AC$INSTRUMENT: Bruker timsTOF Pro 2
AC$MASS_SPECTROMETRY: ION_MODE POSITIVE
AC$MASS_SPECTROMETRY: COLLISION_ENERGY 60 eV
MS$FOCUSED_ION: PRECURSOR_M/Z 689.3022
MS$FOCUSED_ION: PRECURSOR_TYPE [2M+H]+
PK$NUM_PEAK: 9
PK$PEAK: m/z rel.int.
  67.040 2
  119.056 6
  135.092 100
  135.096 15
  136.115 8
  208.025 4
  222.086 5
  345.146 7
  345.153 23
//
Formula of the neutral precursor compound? C15H19F3N4O2
Connectivity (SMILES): Cn1ncc2c1CCCC2NC(=O)C1CC(=O)N(CC(F)(F)F)C1
